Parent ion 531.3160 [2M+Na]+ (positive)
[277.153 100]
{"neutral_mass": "254.1630", "formula": "C13H22N2O3", "fragments": "277.153 C13H22N2NaO3+", "rdbe": "4", "instrument": "Bruker timsTOF Pro 2", "collision_energy": "20/40/60 eV combined", "ccs": "228.4"}
